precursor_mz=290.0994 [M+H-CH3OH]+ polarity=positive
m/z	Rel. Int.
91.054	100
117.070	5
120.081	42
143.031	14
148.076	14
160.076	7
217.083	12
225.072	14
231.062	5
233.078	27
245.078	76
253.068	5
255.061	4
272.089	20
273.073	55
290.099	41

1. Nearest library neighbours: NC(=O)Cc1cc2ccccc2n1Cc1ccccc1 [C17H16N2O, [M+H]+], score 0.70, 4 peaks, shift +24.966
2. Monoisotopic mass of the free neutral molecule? 321.1176
3. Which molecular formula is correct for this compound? C17H17F2NO3
4. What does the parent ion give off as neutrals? H3N (ammonia) to 273.073
5. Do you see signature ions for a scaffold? 91.054 = benzyl/tropylium
6. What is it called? 2-(3,5-difluorophenoxy)-N-{[3-(methoxymethyl)phenyl]methyl}acetamide
7. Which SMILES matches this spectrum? COCc1cccc(CNC(=O)COc2cc(F)cc(F)c2)c1
8. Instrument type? Bruker timsTOF Pro 2
9. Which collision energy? 20 eV
10. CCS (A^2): 161.0
